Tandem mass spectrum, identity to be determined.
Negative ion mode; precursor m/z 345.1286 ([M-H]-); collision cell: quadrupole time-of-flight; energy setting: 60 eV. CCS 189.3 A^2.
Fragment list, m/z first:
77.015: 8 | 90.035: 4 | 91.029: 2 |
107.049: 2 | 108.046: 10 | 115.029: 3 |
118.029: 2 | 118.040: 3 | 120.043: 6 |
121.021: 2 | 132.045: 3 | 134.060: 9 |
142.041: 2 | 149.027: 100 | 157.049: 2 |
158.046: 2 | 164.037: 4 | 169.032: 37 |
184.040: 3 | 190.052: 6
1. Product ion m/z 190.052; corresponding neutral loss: C8H10FNO
2. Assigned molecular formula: C16H16F2N6O
3. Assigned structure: Oc1cccc(N2CCN(c3ccc4nnc(C(F)F)n4n3)CC2)c1
